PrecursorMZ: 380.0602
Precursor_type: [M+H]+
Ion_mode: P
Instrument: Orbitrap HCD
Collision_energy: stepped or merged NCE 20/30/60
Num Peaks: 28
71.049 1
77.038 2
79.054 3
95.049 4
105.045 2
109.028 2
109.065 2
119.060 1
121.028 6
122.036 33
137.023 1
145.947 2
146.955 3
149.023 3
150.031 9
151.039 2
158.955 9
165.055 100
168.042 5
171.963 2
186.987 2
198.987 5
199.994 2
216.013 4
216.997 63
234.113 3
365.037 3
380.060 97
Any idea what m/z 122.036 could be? C7H6O2+
Fragment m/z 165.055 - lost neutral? C7H10BrN3
Predicted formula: C16H18BrN3O3
Number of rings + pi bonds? 9
SMILES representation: COc1cccc(C(=O)N2CC(Cn3cc(Br)cn3)C2)c1OC
